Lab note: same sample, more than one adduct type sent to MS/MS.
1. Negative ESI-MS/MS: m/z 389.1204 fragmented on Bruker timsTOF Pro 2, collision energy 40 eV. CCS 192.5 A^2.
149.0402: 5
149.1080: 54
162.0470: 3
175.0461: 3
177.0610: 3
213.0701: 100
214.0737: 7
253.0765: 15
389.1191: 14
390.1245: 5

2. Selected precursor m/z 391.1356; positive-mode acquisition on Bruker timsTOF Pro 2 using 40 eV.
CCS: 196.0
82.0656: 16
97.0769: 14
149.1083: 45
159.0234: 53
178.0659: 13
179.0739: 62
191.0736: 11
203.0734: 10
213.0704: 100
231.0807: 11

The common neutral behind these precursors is 390.1277 from 389.1204 as [M-H]-, 390.1283 from 391.1356 as [M+H]+.
Question: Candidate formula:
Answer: C17H19FN6O2S
Question: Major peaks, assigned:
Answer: from the [M+H]+ precursor, 179.0739 C8H8FN4+; 97.0769 C5H9N2+
Question: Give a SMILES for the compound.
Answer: CCc1nc(S(=O)(=O)Nc2ncn(-c3ccc(F)cc3)n2)cn1CC1CC1
